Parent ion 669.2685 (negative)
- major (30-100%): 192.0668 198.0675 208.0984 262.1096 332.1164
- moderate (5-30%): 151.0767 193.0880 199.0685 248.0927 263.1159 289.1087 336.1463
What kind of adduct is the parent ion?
[2M-H]-
What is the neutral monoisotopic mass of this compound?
335.1382
Formula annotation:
C18H17N5O2
Which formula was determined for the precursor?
C36H33N10O4-
Name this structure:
3-methoxy-1-[5-(1H-1,2,3-triazol-1-yl)pyridine-3-carbonyl]-1,2,3,4-tetrahydroquinoline
Structure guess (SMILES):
COC1Cc2ccccc2N(C(=O)c2cncc(-n3ccnn3)c2)C1
MS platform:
Bruker timsTOF Pro 2
Energy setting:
60 eV
Collision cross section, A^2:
255.1
